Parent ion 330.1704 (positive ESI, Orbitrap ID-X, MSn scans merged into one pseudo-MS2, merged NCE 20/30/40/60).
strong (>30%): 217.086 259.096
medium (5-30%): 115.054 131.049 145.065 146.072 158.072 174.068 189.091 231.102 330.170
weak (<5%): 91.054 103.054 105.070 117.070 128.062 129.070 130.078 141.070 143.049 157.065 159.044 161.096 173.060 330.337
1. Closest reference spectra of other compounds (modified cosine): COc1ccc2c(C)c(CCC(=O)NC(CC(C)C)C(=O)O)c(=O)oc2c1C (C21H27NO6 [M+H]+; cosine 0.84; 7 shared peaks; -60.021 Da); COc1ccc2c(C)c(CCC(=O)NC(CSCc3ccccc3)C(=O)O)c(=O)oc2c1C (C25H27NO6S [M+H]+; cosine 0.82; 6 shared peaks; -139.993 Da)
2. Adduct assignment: [M+H]+
3. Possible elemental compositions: C10H25FN5O4P (+0.9 ppm), C19H23NO4 (+1.3 ppm), C17H25F2NOS (+1.9 ppm), C9H21F2N7O4 (+2.5 ppm); 17 CHNOPSFCl formulas within 5 ppm
4. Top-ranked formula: C19H23NO4
5. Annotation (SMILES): C(CC(=O)N1CCCC1)c1c(C)c2ccc(OC)c(C)c2oc1=O
6. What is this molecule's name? EiM17-00338
